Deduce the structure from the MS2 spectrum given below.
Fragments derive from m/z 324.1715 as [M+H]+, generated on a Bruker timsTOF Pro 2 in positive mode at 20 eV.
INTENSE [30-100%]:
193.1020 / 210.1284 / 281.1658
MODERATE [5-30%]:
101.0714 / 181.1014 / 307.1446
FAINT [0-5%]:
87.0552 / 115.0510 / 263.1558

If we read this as [M+H]+, the neutral should be 324.1715 - 1.0073 = 323.1642 Da.
With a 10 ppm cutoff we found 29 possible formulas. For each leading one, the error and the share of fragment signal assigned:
C10H23FN7O2P +2.3 ppm, 100%
C19H21N3O2 +2.6 ppm, 100%
C9H19F2N9O2 +3.9 ppm, 100%
C11H25N5O4S +4.6 ppm, 100%
Tied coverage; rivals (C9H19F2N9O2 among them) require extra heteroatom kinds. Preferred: C19H21N3O2, +2.6 ppm, RDBE 11.
Interpretation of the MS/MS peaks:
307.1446 C19H19N2O2+, loss of ammonia (H3N)
281.1658 C18H21N2O+, loss of isocyanic acid (CHNO)
263.1558 C18H19N2+, loss of CH3NO2
210.1284 C15H16N+, loss of C4H6N2O2
193.1020 C15H13+, loss of C4H9N3O2
181.1014 C14H13+, loss of C5H9N3O2
101.0714 C4H9N2O+, loss of C15H13NO
Here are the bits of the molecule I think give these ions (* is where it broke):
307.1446 *C(=O)NC(C)C(=O)N1CC=C(c2cccc3ccccc23)CC1
281.1658 *NC(C)C(=O)N1CC=C(c2cccc3ccccc23)CC1
210.1284 *N1CC=C(c2cccc3ccccc23)CC1
193.1020 *CC=C(CC*)c1cccc2ccccc12
Structure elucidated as CC(NC(N)=O)C(=O)N1CC=C(c2cccc3ccccc23)CC1; its formula is C19H21N3O2.
